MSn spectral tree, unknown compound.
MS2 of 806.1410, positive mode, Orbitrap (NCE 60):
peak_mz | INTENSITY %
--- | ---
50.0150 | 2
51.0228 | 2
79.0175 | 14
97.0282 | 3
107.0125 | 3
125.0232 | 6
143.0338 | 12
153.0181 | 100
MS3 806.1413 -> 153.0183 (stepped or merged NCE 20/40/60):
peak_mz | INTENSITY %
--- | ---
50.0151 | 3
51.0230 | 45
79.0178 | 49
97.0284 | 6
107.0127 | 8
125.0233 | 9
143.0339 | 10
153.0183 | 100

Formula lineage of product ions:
C34H32NO22+ -(C27H27NO18)-> C7H5O4+
Adduct: [M+NH4]+
Formula: C34H28O22
Smiles: C(=O)(OCC1OC(OC(=O)c2cc(O)c(O)c(O)c2)C(OC(=O)c2cc(O)c(O)c(O)c2)C(O)C1OC(=O)c1cc(O)c(O)c(O)c1)c1cc(O)c(O)c(O)c1
Name: 1,2,4,6-tetragalloylglucose
